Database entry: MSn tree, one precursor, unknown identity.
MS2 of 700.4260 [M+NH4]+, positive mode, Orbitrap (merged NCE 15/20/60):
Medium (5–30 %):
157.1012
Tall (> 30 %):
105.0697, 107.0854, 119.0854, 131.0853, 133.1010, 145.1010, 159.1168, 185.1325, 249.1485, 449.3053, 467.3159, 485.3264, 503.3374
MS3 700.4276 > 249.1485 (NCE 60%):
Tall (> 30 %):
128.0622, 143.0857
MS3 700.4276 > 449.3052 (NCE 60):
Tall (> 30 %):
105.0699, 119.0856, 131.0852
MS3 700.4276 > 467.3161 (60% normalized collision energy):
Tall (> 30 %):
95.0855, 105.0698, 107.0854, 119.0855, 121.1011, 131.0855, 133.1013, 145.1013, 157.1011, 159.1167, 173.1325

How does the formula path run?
C36H62NO12+ -(C21H41NO9)-> C15H21O3+
C36H62NO12+ -(C6H21NO9)-> C30H41O3+
C36H62NO12+ -(C6H19NO8)-> C30H43O4+
1. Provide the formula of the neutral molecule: C36H58O12
2. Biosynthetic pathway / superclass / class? Terpenoids; Triterpenoids
3. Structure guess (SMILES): CC1(C)CCC2(C(=O)OC3OC(CO)C(O)C(O)C3O)CCC3(C)C(=CCC4C5(C)CC(O)C(O)C(C)(CO)C5C(O)CC43C)C2C1O
4. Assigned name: Combreglucoside
5. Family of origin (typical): Combretaceae
